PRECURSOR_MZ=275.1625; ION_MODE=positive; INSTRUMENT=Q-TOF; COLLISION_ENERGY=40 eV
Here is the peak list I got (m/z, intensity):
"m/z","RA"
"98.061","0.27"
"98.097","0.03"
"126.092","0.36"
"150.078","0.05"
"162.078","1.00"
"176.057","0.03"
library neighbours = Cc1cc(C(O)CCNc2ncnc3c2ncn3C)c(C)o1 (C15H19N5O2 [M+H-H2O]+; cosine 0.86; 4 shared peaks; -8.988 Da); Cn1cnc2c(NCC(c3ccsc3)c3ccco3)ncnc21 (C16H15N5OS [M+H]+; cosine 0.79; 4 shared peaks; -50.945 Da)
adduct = [M+H]+
formula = C13H18N6O
smiles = Cc1cc(NCCC(=O)N2CCCC2)n2ncnc2n1
